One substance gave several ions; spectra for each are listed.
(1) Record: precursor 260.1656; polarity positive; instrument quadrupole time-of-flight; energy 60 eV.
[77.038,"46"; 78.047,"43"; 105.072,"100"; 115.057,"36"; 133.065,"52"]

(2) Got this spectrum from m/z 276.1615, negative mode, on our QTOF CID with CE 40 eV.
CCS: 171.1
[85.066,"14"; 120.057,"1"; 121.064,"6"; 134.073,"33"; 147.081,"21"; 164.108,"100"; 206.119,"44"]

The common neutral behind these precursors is 277.1689 from 260.1656 as [M+H-H2O]+; 277.1688 from 276.1615 as [M-H]-.
Question: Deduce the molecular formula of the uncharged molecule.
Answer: C16H23NO3
Question: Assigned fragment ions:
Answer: from the [M+H-H2O]+ precursor, 115.057 C9H7+, 105.072 C8H9+, 78.047 C6H6+, 77.038 C6H5+
Question: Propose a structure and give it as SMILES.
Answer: Cc1cc(CCNC(=O)CC2(O)CCC2)cc(C)c1O
